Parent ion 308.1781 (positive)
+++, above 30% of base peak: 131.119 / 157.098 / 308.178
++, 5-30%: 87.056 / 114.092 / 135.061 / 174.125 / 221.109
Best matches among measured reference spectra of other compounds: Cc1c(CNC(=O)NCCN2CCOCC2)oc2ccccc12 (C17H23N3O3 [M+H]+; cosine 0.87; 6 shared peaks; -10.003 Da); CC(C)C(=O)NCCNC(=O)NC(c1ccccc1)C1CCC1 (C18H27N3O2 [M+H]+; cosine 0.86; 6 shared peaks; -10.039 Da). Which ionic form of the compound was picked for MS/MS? [M+H]+. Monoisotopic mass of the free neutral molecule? 307.1696. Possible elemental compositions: C17H26NO2P (+2.3 ppm), C16H25N3OS (-3.3 ppm), C16H22FN3O2 (+4.0 ppm), C11H25N5O3S (+9.8 ppm); 19 CHNOPSFCl formulas within 10 ppm. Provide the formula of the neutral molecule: C16H22FN3O2. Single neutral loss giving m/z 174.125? C9H7F. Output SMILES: O=C(NCCN1CCOCC1)NC1CCc2cc(F)ccc21. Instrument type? Bruker timsTOF Pro 2. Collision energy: 20 eV. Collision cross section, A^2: 175.0.
